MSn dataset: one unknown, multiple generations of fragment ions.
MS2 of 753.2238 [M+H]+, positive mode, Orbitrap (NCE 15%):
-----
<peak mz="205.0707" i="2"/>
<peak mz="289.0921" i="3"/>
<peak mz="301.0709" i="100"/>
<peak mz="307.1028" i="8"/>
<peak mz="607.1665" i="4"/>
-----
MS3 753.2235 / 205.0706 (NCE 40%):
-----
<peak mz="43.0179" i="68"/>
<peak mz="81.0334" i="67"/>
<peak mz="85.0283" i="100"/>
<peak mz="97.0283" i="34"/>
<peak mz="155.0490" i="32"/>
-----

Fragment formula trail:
C34H41O19+, minus C26H28O13 gives C8H13O6+
formula	C34H40O19
smiles	c1c(OC)cc2oc(-c3ccc(O)cc3)c(OC3OC(COC(=O)CC(C)(O)CC(=O)O)C(OC4OC(C)C(O)C(O)C4O)C(O)C3O)c(=O)c2c1O
